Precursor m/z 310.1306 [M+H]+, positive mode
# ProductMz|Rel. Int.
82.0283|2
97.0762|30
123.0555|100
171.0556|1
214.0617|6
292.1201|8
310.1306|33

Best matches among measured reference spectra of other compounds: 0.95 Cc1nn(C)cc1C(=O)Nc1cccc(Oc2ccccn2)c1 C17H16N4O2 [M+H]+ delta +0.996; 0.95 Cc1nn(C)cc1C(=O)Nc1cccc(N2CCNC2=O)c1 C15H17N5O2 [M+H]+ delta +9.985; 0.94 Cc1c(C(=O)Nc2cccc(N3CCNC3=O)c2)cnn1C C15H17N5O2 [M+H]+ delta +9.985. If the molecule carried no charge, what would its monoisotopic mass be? 309.1226. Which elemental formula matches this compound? C16H15N5O2. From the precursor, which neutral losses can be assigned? H2O (water) to 292.1201. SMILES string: Cc1nn(C)cc1C(=O)Nc1cccc(Oc2cccnn2)c1. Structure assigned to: 1,3-dimethyl-N-[3-(pyridazin-3-yloxy)phenyl]-1H-pyrazole-4-carboxamide. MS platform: Bruker timsTOF Pro 2. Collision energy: stepped 20/40/60 eV. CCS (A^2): 169.8.
